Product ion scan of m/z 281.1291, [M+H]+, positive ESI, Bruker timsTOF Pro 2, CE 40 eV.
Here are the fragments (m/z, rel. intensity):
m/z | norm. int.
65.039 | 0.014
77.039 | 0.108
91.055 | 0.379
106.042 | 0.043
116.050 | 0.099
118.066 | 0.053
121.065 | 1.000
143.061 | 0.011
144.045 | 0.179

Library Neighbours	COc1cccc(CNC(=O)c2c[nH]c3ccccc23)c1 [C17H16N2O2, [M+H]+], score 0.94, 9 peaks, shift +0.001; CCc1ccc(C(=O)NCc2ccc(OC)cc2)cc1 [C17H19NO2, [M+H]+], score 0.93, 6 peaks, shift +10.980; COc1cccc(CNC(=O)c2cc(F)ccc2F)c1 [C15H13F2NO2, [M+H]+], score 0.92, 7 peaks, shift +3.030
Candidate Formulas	C17H16N2O2 (+2.3 ppm), C9H17F5N2O2 (+2.9 ppm), C7H14F2N8O2 (+3.7 ppm), C13H22ClFO3 (-8.3 ppm); 23 CHNOPSFCl formulas within 10 ppm
Formula	C17H16N2O2
Precursor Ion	C17H17N2O2+
Diagnostic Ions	91.055 = benzyl/tropylium, 77.039 = phenyl
Rdbe	11
Groups	amide; methoxy; benzene ring; indole
Smiles	COc1cccc(CNC(=O)c2ccc3cc[nH]c3c2)c1
